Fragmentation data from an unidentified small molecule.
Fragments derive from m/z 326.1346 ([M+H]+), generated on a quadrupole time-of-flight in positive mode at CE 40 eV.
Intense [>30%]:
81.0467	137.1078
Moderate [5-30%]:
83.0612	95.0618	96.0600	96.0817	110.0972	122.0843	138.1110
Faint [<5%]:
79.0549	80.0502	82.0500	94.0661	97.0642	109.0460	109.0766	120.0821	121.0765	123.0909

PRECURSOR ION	C15H21FN3O2S+
FORMULA	C15H20FN3O2S
GROUPS	sulfonamide; benzene ring; imidazole; aryl fluoride
SMILES	Cc1c(F)cccc1S(=O)(=O)NCc1nccn1CC(C)C
